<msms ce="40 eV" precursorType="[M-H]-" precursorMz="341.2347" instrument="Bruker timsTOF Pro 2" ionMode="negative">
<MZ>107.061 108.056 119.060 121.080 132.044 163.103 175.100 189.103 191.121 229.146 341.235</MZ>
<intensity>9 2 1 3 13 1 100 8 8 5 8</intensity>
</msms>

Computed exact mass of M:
342.2420
What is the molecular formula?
C20H30N4O
Which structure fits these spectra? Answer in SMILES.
CCCC(=O)Nc1ccc(CNC(C)c2cnn(C(C)C)c2C)cc1
